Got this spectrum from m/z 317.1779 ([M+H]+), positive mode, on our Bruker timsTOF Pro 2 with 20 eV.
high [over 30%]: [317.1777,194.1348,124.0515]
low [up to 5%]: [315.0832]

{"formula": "C17H21FN4O", "fragments": "194.1348 C12H17FN+; 124.0515 C5H6N3O+", "rdbe": "9", "groups": "urea; benzene ring; piperidine; pyrazole; aryl fluoride", "name": "4-(4-fluoro-2-methylphenyl)-N-(1-methyl-1H-pyrazol-5-yl)piperidine-1-carboxamide", "smiles": "O=C(Nc1ccnn1C)N1CCC(c2ccc(F)cc2C)CC1"}
